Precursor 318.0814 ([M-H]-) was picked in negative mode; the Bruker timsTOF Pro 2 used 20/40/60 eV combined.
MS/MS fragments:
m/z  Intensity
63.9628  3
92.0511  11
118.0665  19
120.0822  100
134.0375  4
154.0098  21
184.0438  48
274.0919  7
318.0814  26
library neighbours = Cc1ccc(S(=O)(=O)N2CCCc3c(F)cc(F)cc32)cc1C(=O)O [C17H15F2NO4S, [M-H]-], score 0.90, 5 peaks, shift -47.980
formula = C16H17NO4S
smiles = CCN(c1ccccc1)S(=O)(=O)c1cc(C(=O)O)ccc1C
name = 3-[ethyl(phenyl)sulfamoyl]-4-methylbenzoic acid
